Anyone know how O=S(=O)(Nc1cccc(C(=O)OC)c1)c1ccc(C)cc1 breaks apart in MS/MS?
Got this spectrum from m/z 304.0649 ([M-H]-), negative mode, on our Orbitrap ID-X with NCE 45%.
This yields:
107.0498 : 17 C7H7O-
149.0479 : 72 C8H7NO2-
150.0557 : 100 C8H8NO2-
180.0813 : 18
181.0893 : 38
240.1022 : 16
245.0502 : 18 C13H11NO2S-
304.0635 : 74 C15H14NO4S-
